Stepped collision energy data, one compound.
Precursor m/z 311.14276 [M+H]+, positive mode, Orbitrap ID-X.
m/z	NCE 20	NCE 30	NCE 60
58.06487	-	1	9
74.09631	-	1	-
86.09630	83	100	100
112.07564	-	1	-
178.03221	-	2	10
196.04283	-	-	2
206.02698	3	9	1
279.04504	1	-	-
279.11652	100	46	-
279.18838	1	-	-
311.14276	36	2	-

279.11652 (C14H19N2O2S+) rules the low-energy spectrum, and 86.09630 (C5H12N+) rules the high-energy one.
1. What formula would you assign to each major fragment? 279.11652 C14H19N2O2S+, 86.09630 C5H12N+
2. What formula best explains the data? C15H22N2O3S
3. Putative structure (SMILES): CCN(CC)CC(=O)Nc1sc2c(c1C(=O)OC)CCC2
